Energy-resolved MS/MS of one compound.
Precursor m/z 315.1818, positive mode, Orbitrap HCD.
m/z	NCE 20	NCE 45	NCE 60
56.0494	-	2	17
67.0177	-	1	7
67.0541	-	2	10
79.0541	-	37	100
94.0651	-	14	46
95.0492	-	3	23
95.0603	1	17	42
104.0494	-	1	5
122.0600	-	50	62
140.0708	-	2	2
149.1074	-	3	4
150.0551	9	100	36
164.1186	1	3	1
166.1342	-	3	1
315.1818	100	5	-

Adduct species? [M+H]+. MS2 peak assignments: 150.0551 C8H8NO2+, 122.0600 C7H8NO+, 95.0603 C5H7N2+, 95.0492 C6H7O+, 94.0651 C6H8N+, 67.0541 C5H7+, 56.0494 C3H6N+. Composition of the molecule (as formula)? C17H22N4O2. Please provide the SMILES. CCc1cc(C(=O)N2CCC(Cc3cnn(C)c3)C2)cc(=O)[nH]1.
